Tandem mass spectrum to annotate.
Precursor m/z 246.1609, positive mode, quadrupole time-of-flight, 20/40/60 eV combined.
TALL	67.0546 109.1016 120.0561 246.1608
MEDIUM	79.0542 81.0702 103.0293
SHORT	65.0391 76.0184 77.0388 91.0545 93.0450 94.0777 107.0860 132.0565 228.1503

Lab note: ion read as [M+H]+, so M = 246.1609 - 1.0073 = 245.1536 Da.
Candidate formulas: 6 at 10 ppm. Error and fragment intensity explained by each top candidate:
C11H20FN3O2 -1.4 ppm, 58%
C14H19N3O +3.3 ppm, 99%
C12H24NO2P -3.4 ppm, 58%
C13H24ClNO -4.2 ppm, 51%
Fragment-based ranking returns C14H19N3O; error = +3.3 ppm, RDBE = 7.
With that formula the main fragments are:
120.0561 C6H6N3+, loss of C8H14O
109.1016 C8H13+, loss of C6H7N3O
103.0293 C6H3N2+, loss of C8H17NO
81.0702 C6H9+, loss of C8H11N3O
79.0542 C6H7+, loss of C8H13N3O
67.0546 C5H7+, loss of C9H13N3O
65.0391 C5H5+, loss of C9H15N3O
Fragment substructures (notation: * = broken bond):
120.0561 *Nc1ccc(C#N)cn1
109.1016 *CCC1CCCCC1*
103.0293 *c1ccc(C#N)cn1
81.0702 *C1CCCCC1*
Structure: N#Cc1ccc(NC2CCCCC2CCO)nc1 (C14H19N3O).
